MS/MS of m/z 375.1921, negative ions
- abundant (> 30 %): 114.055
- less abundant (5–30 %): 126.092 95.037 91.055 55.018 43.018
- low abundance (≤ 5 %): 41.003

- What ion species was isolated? [M-H]-
- What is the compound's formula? C20H28N2O5
- Give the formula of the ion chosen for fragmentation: C20H27N2O5-
- Fragment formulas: 95.037 C5H5NO-, 91.055 C7H7-, 55.018 C3H3O-, 43.018 C2H3O-, 41.003 C2HO-
- Sum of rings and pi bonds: 8
- Likely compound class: Organic acids and derivatives > Carboxylic acids and derivatives > Amino acids, peptides, and analogues
- Which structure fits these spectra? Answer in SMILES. c1ccccc1CCC(NC(C)C(=O)N1CCCC1C(=O)O)C(=O)OCC
- Give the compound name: enalapril
- Instrument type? Orbitrap ID-X
- Energy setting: 60% (normalized)
